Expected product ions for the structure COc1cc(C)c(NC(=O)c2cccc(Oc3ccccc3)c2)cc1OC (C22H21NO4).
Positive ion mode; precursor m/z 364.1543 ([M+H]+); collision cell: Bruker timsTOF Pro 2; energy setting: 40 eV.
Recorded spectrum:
strong (>30%): 141.0706 197.0605
medium (5-30%): 151.0737 166.0867 169.0654
weak (<5%): 115.0546 122.0603 137.0610 162.0553
CCS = 196.5
